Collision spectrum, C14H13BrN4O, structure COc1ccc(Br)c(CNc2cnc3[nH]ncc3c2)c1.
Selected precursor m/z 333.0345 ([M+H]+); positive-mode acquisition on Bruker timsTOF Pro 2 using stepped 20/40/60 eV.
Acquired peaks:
```
(333.034,100%) C14H14BrN4O+
(253.109,67%) C14H13N4O+
(198.975,45%) C8H8BrO+
(134.060,87%) C8H8NO+
(120.057,21%) C6H6N3+
(107.048,57%) C7H7O+
(91.055,16%) C7H7+
```
CCS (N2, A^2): 169.3
